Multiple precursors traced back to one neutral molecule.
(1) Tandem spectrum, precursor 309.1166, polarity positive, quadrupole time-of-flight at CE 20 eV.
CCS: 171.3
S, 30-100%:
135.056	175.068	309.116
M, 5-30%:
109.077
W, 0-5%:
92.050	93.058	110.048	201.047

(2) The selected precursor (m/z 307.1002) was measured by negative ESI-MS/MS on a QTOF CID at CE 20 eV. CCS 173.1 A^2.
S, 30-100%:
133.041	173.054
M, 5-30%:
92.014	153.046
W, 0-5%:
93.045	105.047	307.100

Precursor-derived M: 308.1093 from 309.1166 as [M+H]+, 308.1075 from 307.1002 as [M-H]-.
Best-fit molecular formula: C14H14F2N4O2
What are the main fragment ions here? from the [M+H]+ precursor, 175.068 C7H9F2N2O+
In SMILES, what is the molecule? c1cc(CNC(=O)Nc2cccc(OCC(F)F)n2)ccn1
Which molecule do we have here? 3-[6-(2,2-difluoroethoxy)pyridin-2-yl]-1-[(pyridin-4-yl)methyl]urea
